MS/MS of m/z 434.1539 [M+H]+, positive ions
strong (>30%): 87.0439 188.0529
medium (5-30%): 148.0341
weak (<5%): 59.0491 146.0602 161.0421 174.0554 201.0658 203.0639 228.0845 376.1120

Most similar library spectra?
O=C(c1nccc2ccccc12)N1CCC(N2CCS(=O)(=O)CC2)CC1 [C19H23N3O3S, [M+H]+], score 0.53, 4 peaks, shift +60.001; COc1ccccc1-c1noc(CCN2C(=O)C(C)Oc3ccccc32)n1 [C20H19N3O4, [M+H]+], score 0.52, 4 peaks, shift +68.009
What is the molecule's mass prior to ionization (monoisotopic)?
433.1460
Best-fit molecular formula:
C24H23N3O3S
Assigned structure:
Cc1ccc(-c2csc(Cn3nc(CC4OCCCO4)c4ccccc4c3=O)n2)cc1
Annotated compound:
PHT-7.3
Instrument:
Orbitrap ID-X
Which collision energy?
NCE 45%
